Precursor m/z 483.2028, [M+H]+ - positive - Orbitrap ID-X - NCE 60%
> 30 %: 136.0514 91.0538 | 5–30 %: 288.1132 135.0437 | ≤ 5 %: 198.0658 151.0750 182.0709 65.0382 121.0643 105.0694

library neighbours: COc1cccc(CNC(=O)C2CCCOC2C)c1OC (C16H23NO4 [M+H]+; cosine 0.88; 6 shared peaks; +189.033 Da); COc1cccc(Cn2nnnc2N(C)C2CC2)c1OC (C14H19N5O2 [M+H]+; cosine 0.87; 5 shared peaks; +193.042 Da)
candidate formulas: C28H26N4O4 (+0.2 ppm), C17H31FN6O7S (-0.8 ppm), C20H35F5O3S2 (+1.5 ppm), C14H31F4N8O2PS (-1.9 ppm), C14H32F2N6O8S (-3.1 ppm); 144 CHNOPSFCl formulas within 5 ppm
formula: C28H26N4O4
smiles: COc1cccc(CNC(=O)Cn2c3ccccc3c3ncn(Cc4ccccc4)c(=O)c32)c1OC
